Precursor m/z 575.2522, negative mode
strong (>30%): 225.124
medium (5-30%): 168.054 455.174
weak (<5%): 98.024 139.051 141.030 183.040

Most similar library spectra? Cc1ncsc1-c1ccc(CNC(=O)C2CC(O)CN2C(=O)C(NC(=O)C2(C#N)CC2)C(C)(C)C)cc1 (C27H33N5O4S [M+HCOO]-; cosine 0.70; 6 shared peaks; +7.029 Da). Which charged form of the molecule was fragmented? [M+HCOO]-. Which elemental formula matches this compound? C27H38N4O5S. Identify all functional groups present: amide, alcohol, carbamate, benzene ring, pyrrolidine, thiazole. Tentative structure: Cc1ncsc1-c1ccc(CNC(=O)C2CC(O)CN2C(=O)C(NC(=O)OC(C)(C)C)C(C)(C)C)cc1. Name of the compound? (S,R,S)-AHPC-Boc. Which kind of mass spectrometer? Orbitrap ID-X. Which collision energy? merged NCE 15/20/60.
